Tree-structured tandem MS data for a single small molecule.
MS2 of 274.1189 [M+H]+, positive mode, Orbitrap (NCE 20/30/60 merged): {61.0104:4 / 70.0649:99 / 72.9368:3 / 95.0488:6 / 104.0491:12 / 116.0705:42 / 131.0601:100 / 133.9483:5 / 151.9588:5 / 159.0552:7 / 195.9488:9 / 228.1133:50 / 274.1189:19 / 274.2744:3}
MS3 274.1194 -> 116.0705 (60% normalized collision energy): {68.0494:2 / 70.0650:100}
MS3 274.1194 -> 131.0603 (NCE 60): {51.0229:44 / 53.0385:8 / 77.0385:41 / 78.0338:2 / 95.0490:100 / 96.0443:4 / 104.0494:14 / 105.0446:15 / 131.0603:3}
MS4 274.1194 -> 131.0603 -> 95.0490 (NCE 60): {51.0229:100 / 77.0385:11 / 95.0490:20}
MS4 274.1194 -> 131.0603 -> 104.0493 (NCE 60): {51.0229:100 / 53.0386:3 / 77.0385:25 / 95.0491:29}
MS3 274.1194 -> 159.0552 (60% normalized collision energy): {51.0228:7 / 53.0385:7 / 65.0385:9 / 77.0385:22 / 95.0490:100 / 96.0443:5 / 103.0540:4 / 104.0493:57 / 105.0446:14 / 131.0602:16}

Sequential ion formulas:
C14H16N3O3+ -(C9H6N2O)-> C5H10NO2+
C14H16N3O3+ -(C6H9NO3)-> C8H7N2+ -(CHN)-> C7H6N+
C14H16N3O3+ -(C5H9NO2)-> C9H7N2O+
What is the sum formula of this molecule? C14H15N3O3. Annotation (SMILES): O=C(O)C1CCCN1C(=O)Cc1[nH]nc2ccccc12.
